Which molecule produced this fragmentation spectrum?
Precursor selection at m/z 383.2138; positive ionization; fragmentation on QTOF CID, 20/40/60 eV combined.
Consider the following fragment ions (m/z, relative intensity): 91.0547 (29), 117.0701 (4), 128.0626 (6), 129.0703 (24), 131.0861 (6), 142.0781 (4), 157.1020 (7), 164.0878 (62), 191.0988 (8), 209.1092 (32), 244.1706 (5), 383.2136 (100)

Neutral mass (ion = [M+H]+): 383.2138 - 1.0073 = 382.2065 Da.
Considering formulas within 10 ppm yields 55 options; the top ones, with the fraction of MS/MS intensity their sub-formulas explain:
C20H28F2N2O3 -0.7 ppm, 100%
C23H27FN2O2 +2.3 ppm, 100%
C16H24F2N8O +6.3 ppm, 100%
C20H31FN2O2S -6.6 ppm, 100%
C18H25F3N6 -7.2 ppm, 80%
Tie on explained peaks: C23H27FN2O2 vs C20H28F2N2O3. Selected C23H27FN2O2 at +2.3 ppm, RDBE 11.
Which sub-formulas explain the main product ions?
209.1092 C11H14FN2O+, loss of C12H14O
191.0988 C11H12FN2+, loss of C12H16O2
164.0878 C10H11FN+, loss of C13H17NO2
142.0781 C11H10+, loss of C12H18FN2O2
131.0861 C10H11+, loss of C13H17FN2O2
129.0703 C10H9+, loss of C13H19FN2O2
128.0626 C10H8+, loss of C13H20FN2O2
117.0701 C9H9+, loss of C14H19FN2O2
91.0547 C7H7+, loss of C16H21FN2O2
Rough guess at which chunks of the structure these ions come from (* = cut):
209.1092 *NC1CCCN(c2cccc(F)c2)C1=O
Assigned: 1-(3-fluorophenyl)-3-{[(4-phenyloxan-4-yl)methyl]amino}piperidin-2-one / C23H27FN2O2 / O=C1C(NCC2(c3ccccc3)CCOCC2)CCCN1c1cccc(F)c1
